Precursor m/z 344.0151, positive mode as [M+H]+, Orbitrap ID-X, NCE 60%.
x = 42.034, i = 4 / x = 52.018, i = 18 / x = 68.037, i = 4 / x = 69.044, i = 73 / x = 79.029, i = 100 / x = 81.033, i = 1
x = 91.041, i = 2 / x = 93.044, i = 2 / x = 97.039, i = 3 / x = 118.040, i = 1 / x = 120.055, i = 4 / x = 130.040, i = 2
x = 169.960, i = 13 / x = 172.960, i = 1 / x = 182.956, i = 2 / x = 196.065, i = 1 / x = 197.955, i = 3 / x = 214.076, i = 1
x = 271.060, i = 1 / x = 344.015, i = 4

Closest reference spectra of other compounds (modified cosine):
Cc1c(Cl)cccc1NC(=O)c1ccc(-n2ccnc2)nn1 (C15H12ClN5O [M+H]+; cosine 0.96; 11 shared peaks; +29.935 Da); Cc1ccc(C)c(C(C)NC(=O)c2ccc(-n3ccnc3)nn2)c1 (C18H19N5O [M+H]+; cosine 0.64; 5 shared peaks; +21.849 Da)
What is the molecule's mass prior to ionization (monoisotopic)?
343.0069
MolecularFormula:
C14H10BrN5O
Product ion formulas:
169.960 C6H5BrN+, 79.029 C4H3N2+, 69.044 C3H5N2+, 68.037 C3H4N2+, 52.018 C3H2N+
Determine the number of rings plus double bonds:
12
Which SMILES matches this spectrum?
O=C(Nc1cccc(Br)c1)c1ccc(-n2ccnc2)nn1
